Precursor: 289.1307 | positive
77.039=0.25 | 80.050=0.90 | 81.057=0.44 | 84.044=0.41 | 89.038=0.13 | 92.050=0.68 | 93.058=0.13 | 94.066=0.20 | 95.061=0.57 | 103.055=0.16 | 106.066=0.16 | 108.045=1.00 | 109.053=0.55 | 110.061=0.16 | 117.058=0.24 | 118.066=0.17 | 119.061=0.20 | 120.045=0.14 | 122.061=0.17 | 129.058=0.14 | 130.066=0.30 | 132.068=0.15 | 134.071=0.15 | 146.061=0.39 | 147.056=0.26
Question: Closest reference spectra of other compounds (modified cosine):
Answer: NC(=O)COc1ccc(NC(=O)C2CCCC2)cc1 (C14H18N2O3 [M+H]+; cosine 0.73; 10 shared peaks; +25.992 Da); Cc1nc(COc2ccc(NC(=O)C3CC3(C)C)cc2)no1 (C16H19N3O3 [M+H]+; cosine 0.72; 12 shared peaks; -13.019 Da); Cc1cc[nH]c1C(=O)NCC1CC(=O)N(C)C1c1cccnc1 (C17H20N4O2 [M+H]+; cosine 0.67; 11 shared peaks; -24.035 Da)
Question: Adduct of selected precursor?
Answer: [M+H]+
Question: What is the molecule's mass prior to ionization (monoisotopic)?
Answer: 288.1222
Question: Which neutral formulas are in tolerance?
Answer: C14H16N4O3 (+4.1 ppm), C10H20F3N2O2P (+6.9 ppm), C8H17N8O2P (+7.7 ppm); 29 CHNOPSFCl formulas within 10 ppm
Question: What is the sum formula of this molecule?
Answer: C14H16N4O3
Question: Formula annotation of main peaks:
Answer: 147.056 C8H7N2O+, 146.061 C9H8NO+, 130.066 C9H8N+, 108.045 C6H6NO+, 92.050 C6H6N+, 84.044 C4H6NO+, 81.057 C5H7N+, 80.050 C5H6N+
Question: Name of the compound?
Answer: 1-amino-N-{4-[(5-methyl-1,2,4-oxadiazol-3-yl)methoxy]phenyl}cyclopropane-1-carboxamide
Question: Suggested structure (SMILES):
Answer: C(=O)(Nc1ccc(OCc2noc(C)n2)cc1)C1(N)CC1
Question: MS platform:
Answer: Bruker timsTOF Pro 2
Question: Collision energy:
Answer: 60 eV
Question: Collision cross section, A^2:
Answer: 174.1
